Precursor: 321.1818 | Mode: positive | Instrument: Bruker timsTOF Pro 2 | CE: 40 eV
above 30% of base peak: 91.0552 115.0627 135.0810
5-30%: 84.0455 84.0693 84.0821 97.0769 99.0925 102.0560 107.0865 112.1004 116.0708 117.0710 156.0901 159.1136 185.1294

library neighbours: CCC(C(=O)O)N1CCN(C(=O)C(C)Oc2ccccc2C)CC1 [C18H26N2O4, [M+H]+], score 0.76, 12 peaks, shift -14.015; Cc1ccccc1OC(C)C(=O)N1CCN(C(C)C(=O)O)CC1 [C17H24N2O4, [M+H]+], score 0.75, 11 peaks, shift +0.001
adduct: [M+H]+
formula: C17H24N2O4
precursor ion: C17H25N2O4+
smiles: c1cccc(OC(C)C(=O)N2CCN(CCC(=O)O)CC2)c1C
name: 3-{4-[2-(2-methylphenoxy)propanoyl]piperazin-1-yl}propanoic acid
